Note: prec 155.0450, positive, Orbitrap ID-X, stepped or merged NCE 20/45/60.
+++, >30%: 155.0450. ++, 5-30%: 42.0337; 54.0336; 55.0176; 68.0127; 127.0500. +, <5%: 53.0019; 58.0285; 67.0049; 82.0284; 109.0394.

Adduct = [M+H]+
Neutral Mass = 154.0378
Neutral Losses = CO (carbon monoxide) to 127.0500
Formula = C6H6N2O3
Rdbe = 5
Smiles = COc1cnnc(C(=O)O)c1
